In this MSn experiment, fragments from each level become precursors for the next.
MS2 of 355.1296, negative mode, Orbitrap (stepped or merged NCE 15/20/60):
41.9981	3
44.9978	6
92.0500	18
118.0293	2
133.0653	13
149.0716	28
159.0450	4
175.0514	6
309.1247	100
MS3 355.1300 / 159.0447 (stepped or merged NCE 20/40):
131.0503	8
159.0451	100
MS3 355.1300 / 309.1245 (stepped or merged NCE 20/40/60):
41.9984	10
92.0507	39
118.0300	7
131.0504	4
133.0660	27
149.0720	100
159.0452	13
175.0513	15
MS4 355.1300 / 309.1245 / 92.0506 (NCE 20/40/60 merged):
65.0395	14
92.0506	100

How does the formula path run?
C19H19N2O5-, minus C9H12N2O3 gives C10H7O2-
C19H19N2O5-, minus CH2O2 gives C18H17N2O3-, minus C12H11NO3 gives C6H6N-
Question: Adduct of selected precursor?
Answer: [M+HCOO]-
Question: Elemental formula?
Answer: C18H18N2O3
Question: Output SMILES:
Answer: CNC(=O)c1cccc(NC(=O)C2CCOc3ccccc32)c1
